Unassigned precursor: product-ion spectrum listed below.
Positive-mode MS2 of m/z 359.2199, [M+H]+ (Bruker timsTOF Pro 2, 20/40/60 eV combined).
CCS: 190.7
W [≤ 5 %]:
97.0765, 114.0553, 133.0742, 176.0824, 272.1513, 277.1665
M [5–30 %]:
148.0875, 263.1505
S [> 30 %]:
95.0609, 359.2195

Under [M+H]+, neutral M equals 359.2199 - 1.0073 = 358.2126 Da.
formula_candidates=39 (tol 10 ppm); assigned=C18H26N6O2; error=+2.5 ppm; rdbe=9
The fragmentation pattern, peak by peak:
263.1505 C13H19N4O2+, loss of C5H8N2
148.0875 C8H10N3+, loss of C10H17N3O2
95.0609 C5H7N2+, loss of C13H20N4O2
Cleaved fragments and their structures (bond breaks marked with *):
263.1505 *N1CC(C(=O)N2CCOCC2)C(c2cnn(C)c2)C1
148.0875 *C1CN(*)CC1c1cnn(C)c1
95.0609 *Cc1ccnn1C
So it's Cn1cc(C2CN(Cc3ccnn3C)CC2C(=O)N2CCOCC2)cn1, which fits C18H26N6O2.
Isomers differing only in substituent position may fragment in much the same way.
